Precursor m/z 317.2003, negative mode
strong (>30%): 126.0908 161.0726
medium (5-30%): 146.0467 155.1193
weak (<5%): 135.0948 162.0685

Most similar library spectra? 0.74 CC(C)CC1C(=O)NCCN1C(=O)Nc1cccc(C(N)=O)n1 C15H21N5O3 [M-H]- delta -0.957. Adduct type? [M-H]-. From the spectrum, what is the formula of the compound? C17H26N4O2. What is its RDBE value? 7. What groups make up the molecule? lactam; urea; pyridine; piperazine. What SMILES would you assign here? Cc1cc(C)c(NC(=O)N2CCNC(=O)C2CC(C)C)c(C)n1. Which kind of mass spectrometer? Bruker timsTOF Pro 2. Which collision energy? 40 eV. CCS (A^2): 204.8.
